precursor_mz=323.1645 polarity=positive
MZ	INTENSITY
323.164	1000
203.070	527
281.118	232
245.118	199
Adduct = [M+H]+
Neutral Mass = 322.1569
Formula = C21H22O3
Precursor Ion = C21H23O3+
Fragments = 281.118 C18H17O3+; 245.118 C15H17O3+; 203.070 C12H11O3+
Groups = benzene ring
Smiles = Cc1c(Cc2ccccc2)c(=O)oc2c(C)c(OC(C)C)ccc12
Instrument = Orbitrap ID-X
Collision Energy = 20% (normalized)
